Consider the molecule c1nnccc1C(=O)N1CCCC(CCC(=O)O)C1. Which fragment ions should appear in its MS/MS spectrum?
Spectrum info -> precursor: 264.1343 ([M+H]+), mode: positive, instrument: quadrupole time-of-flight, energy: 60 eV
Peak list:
77.0391 26 C6H5+
78.0347 7 C5H4N+
79.0550 22 C6H7+
80.0492 11 C5H6N+
81.0451 92 C4H5N2+
81.0581 16 C5H7N+
81.0705 18 C6H9+
82.0289 44 C4H4NO+
93.0583 17 C6H7N+
94.0653 30 C6H8N+
95.0863 13 C7H11+
96.0813 100 C6H10N+
109.0406 35 C5H5N2O+
110.0964 11 C7H12N+
118.0649 19 C8H8N+
135.0913 6
Collision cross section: 159.0
